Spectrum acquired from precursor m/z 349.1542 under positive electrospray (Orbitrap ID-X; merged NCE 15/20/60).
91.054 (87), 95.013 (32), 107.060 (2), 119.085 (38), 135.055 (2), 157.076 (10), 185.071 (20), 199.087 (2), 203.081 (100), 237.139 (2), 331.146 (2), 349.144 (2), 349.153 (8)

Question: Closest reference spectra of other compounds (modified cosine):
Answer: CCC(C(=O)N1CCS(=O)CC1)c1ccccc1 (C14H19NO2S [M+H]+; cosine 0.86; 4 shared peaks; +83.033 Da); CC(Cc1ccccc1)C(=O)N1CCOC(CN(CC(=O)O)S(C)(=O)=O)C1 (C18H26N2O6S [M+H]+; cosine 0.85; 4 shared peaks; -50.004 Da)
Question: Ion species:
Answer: [M+H]+
Question: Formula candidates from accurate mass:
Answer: C18H24ClF3O (+0.4 ppm), C21H20N2O3 (-1.3 ppm), C12H26ClFN2O6 (+1.7 ppm); 33 CHNOPSFCl formulas within 5 ppm
Question: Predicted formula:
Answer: C21H20N2O3
Question: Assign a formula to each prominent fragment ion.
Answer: 203.081 C11H11N2O2+; 119.085 C9H11+; 91.054 C7H7+
Question: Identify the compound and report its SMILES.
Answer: CCC(C(=O)Nc1ccccc1NC(=O)c1ccco1)c1ccccc1
Question: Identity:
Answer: N-{2-[(2-phenylbutanoyl)amino]phenyl}-2-furamide
